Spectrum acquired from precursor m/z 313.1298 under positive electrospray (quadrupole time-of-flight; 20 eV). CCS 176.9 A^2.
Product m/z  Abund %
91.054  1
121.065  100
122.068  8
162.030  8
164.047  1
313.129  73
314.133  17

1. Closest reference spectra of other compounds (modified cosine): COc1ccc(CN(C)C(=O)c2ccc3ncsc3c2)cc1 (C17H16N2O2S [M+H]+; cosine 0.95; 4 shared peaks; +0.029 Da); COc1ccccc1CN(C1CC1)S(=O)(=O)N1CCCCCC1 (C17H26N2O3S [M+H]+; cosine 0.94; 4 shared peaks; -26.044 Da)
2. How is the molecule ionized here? [M+H]+
3. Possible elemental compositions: C16H16N4O3 (+0.9 ppm), C10H17N8O2P (+4.2 ppm), C15H21ClN2O3 (-5.0 ppm), C15H20O7 (+5.2 ppm); 41 CHNOPSFCl formulas within 10 ppm
4. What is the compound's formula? C16H16N4O3
5. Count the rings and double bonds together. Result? 11
6. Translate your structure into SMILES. COc1cccc(CN(C)C(=O)c2cnc3[nH]c(=O)[nH]c3c2)c1
